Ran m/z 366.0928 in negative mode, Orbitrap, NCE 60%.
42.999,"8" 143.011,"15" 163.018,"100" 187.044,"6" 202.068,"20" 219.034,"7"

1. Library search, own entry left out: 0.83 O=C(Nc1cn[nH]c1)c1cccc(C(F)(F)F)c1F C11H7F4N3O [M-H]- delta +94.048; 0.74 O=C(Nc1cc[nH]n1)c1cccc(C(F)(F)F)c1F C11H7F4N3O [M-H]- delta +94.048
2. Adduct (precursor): [M-H]-
3. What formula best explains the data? C17H14BF4NO3
4. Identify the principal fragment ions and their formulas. 202.068 C10H9BNO3-; 163.018 C7H3F4-; 143.011 C7H2F3-; 42.999 BO2-
5. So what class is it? Trifluoromethylbenzenes
6. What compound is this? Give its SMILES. CC1(C)OB(O)c2cc(NC(=O)c3ccc(F)cc3C(F)(F)F)ccc21
7. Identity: Acoziborole
